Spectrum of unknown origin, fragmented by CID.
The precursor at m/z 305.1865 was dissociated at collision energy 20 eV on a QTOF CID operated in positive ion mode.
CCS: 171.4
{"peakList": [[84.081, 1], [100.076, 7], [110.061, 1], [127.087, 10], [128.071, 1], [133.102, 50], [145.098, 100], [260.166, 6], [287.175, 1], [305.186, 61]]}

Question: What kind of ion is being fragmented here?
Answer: [M+H]+
Question: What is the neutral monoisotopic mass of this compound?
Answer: 304.1787
Question: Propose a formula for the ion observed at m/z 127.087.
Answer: C6H11N2O+
Question: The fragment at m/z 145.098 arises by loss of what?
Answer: C11H12O
Question: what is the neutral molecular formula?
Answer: C17H24N2O3
Question: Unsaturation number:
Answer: 7
Question: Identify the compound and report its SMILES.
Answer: Cc1cc(C)c(CC(=O)N2CCCC(O)(C(N)=O)C2)c(C)c1
